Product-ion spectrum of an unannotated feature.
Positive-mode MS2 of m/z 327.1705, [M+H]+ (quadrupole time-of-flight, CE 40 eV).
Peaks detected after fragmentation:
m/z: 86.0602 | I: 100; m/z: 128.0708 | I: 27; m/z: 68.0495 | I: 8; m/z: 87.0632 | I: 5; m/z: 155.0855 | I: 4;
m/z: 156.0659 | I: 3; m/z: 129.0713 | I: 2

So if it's [M+H]+, the molecule itself is 327.1705 - 1.0073 = 326.1632 Da.
41 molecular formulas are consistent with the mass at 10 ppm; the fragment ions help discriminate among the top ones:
C19H22N2O3 +0.6 ppm, 97%
C12H22N8OS -1.5 ppm, 97%
C9H20F2N8O3 +1.8 ppm, 97%
C13H23N6O2P +3.7 ppm, 97%
Coverage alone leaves C19H22N2O3 and C12H22N8OS tied. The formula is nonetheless C19H22N2O3 (+0.6 ppm, RDBE 10).
Assigned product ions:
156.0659 C7H10NO3+, loss of C12H13N
155.0855 C12H11+, loss of C7H12N2O3
128.0708 C6H10NO2+, loss of C13H13NO
86.0602 C4H8NO+, loss of C15H15NO2
68.0495 C4H6N+, loss of C15H17NO3
Fragment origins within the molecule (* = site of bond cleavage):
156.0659 *C(=O)C1CC(O)CN1C(C)=O
155.0855 *CCc1cccc2ccccc12
128.0708 *C1CC(O)CN1C(C)=O
86.0602 *C1CC(O)CN1*
Hence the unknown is CC(=O)N1CC(O)CC1C(=O)NCCc1cccc2ccccc12, corresponding to C19H22N2O3.
